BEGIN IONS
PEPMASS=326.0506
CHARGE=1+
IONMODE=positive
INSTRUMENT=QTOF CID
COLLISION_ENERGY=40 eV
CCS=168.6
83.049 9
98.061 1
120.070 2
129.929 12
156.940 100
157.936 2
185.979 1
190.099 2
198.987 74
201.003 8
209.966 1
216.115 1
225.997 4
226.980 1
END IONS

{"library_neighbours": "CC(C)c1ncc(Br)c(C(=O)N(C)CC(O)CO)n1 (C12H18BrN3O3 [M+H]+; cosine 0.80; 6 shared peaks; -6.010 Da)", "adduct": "[M+H]+", "formula": "C13H16BrN3O2", "smiles": "CC(C)c1ncc(Br)c(C(=O)NC2C3COCC32)n1"}
